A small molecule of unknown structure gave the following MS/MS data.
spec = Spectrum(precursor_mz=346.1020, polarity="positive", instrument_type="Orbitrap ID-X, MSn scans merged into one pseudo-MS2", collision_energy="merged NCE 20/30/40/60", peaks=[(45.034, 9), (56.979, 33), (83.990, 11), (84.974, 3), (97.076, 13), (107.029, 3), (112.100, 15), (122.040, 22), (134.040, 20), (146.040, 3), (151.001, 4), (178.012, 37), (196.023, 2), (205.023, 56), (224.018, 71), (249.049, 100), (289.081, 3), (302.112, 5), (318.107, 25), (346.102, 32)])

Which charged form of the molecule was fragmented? [M+H]+
Anyone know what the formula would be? C17H16FN3O2S
Annotation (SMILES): O=C(c1csc(-c2ccc(F)cc2)n1)N1CCN(C2CC2)C(=O)C1
